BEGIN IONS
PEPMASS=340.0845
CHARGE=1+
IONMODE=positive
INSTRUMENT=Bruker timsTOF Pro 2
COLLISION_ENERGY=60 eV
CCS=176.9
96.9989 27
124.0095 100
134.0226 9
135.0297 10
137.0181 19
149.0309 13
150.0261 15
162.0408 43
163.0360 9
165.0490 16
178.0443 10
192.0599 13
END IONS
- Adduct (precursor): [M+H]+
- Neutral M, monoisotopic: 339.0766
- Formula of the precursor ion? C14H13F3N5S+
- Which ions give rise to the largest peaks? 192.0599 C9H10N3S+, 178.0443 C8H8N3S+, 165.0490 C8H9N2S+, 162.0408 C6H5F3N2+, 149.0309 C5H4F3N2+, 137.0181 C6H5N2S+
- Assignment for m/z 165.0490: C8H9N2S+
- Product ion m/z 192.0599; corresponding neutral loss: C5H3F3N2
- Which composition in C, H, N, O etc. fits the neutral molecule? C14H12F3N5S
- Note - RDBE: 10
- Substructure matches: aniline nitrogen; thiophene; pyrimidine; trifluoromethyl
- Annotated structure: CCc1nc(NCc2ncc(C(F)(F)F)cn2)c2ccsc2n1
